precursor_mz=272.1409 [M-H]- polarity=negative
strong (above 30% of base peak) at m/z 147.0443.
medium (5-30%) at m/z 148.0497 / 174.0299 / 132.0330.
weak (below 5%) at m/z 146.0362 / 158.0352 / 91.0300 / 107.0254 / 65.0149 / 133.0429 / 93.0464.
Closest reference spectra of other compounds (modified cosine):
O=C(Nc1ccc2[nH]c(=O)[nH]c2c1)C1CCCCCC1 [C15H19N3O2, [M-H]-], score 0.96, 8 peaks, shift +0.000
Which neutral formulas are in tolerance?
C15H19N3O2 (+1.6 ppm), C10H22F3N3S (-1.7 ppm), C10H19F4N3O (+6.4 ppm); 12 CHNOPSFCl formulas within 10 ppm
Composition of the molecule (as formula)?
C15H19N3O2
Give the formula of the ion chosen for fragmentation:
C15H18N3O2-
Contained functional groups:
amide, benzene ring, imidazole
In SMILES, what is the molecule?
c12ccc(NC(=O)CC3CCCCC3)cc1[nH]c(=O)[nH]2
Proposed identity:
2-cyclohexyl-N-(2-oxo-2,3-dihydro-1H-1,3-benzodiazol-5-yl)acetamide
Instrument:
Bruker timsTOF Pro 2
Collision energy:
60 eV
CCS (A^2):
172.9
